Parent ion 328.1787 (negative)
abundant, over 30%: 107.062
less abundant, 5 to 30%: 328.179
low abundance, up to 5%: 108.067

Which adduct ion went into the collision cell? [M-H]-
State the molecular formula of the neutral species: C17H23N5O2
Assign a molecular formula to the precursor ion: C17H22N5O2-
Enter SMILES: c1(C2OCCCC2NC(=O)Nc2cncc(C)c2)cnn(CC)c1
Instrument: Bruker timsTOF Pro 2
Energy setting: 20 eV
Collision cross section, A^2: 183.9
